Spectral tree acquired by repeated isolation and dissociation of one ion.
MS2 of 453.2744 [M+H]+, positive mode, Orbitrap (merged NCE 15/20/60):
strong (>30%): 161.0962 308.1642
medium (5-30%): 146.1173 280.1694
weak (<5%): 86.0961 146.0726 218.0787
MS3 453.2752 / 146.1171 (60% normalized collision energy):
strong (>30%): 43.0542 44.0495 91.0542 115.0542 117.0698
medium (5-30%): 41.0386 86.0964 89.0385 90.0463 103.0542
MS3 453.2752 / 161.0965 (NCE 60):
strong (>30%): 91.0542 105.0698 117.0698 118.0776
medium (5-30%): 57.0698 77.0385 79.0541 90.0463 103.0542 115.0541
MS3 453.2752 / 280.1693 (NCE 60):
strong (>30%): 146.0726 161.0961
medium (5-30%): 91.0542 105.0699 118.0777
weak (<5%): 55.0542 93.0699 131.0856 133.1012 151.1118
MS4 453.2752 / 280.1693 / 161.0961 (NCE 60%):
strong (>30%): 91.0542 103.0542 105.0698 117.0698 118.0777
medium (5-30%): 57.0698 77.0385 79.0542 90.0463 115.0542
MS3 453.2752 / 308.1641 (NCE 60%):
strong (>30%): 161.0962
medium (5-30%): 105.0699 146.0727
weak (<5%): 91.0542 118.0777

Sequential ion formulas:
C27H37N2O4+, minus C20H21NO2 gives C7H16NO2+
C27H37N2O4+, minus C16H24N2O3 gives C11H13O+
C27H37N2O4+, minus C8H15NO3 gives C19H22NO+, minus C8H9N gives C11H13O+
C27H37N2O4+, minus C7H15NO2 gives C20H22NO2+
Chemical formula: C27H36N2O4. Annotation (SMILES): COC(=O)C(CC(C)C)NC(=O)C(Cc1ccccc1)NC(=O)c1ccc(C(C)(C)C)cc1.
